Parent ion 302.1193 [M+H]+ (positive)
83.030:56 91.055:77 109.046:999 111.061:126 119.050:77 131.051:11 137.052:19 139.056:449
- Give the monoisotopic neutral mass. 301.1114
- So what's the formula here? C17H16FNO3
- Which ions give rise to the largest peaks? 139.056 C8H8FO+; 111.061 C7H8F+; 109.046 C7H6F+; 83.030 C5H4F+
- Proposed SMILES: C1(C(=O)NCc2cc(F)ccc2OC)COc2ccccc21
- Which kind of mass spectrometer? Bruker timsTOF Pro 2
- Collision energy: 40 eV
- Collision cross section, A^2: 166.0
